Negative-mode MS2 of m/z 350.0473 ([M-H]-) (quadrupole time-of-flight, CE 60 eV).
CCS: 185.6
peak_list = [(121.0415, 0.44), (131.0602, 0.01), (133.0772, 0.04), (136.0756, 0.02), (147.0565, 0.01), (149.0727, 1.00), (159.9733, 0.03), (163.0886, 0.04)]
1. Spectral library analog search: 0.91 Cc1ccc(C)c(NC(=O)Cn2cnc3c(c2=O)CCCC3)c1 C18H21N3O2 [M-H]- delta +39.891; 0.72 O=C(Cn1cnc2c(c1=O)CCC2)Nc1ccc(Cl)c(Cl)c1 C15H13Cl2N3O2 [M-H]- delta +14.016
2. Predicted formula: C16H15Cl2N3O2
3. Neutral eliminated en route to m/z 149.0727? C8H5Cl2NO
4. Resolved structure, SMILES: O=C(Cn1cnc2c(c1=O)CCCC2)Nc1ccc(Cl)c(Cl)c1
